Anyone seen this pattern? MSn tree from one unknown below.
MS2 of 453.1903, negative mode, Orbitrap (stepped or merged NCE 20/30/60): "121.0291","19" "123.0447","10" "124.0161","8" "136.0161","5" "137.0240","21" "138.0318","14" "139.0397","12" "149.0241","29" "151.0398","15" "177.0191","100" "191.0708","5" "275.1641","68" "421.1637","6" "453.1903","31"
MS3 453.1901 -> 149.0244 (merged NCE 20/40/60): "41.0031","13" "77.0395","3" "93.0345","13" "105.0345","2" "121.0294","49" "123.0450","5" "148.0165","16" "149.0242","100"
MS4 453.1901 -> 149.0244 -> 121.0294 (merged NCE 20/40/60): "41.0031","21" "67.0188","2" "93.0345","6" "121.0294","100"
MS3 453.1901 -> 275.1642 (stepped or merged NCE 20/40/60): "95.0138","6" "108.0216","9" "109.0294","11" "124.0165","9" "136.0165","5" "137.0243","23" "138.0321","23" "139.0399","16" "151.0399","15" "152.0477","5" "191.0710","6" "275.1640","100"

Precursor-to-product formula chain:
C26H29O7- -(C18H24O4)-> C8H5O3- -(CO)-> C7H5O2-
C26H29O7- -(C9H6O4)-> C17H23O3-
Ion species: [M-H]-
What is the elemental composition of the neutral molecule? C26H30O7
Natural-product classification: Shikimates and Phenylpropanoids / Flavonoids / Dihydroflavonols
What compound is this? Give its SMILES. C=C(C)C(CC=C(C)C)Cc1c(O)cc(OC)c2c1OC(c1ccc(O)cc1O)C(O)C2=O
Title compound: Kushenol I
